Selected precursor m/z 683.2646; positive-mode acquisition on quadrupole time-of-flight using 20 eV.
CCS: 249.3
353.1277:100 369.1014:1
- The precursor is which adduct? [2M+Na]+
- What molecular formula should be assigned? C18H19FN2O3
